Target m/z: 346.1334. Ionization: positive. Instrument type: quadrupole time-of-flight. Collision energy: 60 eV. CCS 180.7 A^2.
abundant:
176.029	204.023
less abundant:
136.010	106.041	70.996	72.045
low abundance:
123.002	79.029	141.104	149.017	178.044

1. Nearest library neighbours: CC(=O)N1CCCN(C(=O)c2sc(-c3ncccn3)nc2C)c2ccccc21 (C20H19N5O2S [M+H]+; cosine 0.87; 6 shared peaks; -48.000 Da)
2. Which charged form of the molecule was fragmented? [M+H]+
3. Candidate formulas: C8H21ClFN9OS (-0.3 ppm), C16H19N5O2S (+0.5 ppm), C12H22ClF2N3O4 (-1.6 ppm), C10H25Cl2N7S (-2.3 ppm), C13H25F2NO3S2 (+5.0 ppm); 65 CHNOPSFCl formulas within 10 ppm
4. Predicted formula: C16H19N5O2S
5. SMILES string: CN(C)C(=O)C1CCCN1C(=O)c1sc(-c2ncccn2)nc1C
